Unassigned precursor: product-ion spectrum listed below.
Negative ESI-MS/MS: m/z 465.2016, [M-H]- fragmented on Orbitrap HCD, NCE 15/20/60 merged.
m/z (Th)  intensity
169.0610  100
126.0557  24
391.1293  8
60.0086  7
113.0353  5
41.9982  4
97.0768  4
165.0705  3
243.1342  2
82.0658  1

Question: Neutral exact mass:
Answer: 466.2104
Question: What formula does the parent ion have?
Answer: C26H29N2O6-
Question: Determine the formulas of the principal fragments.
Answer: 391.1293 C22H19N2O5-; 169.0610 C7H9N2O3-; 126.0557 C6H8NO2-; 60.0086 CH2NO2-; 41.9982 CNO-
Question: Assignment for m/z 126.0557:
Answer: C6H8NO2-
Question: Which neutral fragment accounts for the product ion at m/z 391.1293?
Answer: C4H10O
Question: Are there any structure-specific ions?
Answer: 41.9982 = cyanate
Question: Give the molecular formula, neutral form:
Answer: C26H30N2O6
Question: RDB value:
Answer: 13
Question: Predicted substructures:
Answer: carboxylic acid, carbamate, benzene ring, piperidine
Question: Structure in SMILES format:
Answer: CC(C)(C)OC(=O)NC1(C(=O)O)CCN(C(=O)OCC2c3ccccc3-c3ccccc32)CC1
